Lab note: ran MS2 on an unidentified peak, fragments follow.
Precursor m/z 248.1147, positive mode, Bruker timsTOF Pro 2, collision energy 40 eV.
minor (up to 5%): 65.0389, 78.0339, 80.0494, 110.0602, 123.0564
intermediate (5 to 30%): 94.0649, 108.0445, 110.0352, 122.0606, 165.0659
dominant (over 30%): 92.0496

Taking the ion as [M+H]+, the neutral mass is 248.1147 - 1.0073 = 247.1074 Da.
Formula: C11H13N5O2, +2.0 ppm, RDBE 8 (one of 10 candidates at 10 ppm).
Annotated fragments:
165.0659 C8H9N2O2+, loss of C3H5N3
123.0564 C6H7N2O+, loss of C5H7N3O
122.0606 C7H8NO+, loss of C4H6N4O
110.0602 C6H8NO+, loss of C5H6N4O
110.0352 C4H4N3O+, loss of C7H10N2O
108.0445 C6H6NO+, loss of C5H8N4O
94.0649 C6H8N+, loss of C5H6N4O2
92.0496 C6H6N+, loss of C5H8N4O2
78.0339 C5H4N+, loss of C6H10N4O2
Structural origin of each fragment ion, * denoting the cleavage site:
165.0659 *C(=O)NCc1cccnc1OC
123.0564 *NCc1cccnc1O*
122.0606 *Cc1cccnc1OC
110.0602 *c1cccnc1OC
In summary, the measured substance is COc1ncccc1CNC(=O)Nc1cn[nH]c1, of composition C11H13N5O2.
